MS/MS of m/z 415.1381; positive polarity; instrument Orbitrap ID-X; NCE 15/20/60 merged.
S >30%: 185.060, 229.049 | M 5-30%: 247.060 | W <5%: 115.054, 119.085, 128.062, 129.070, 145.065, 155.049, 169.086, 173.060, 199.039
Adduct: [M+H]+
Formula: C22H22O8
Fragments: 247.060 C13H11O5+; 229.049 C13H9O4+; 199.039 C12H7O3+; 185.060 C12H9O2+
Rdbe: 12
Np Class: Shikimates and Phenylpropanoids / Lignans / Arylnaphthalene and aryltetralin lignans
Name: (-)-epipodophyllotoxin
Smiles: COc1cc(C2c3cc4c(cc3C(O)C3COC(=O)C23)OCO4)cc(OC)c1OC
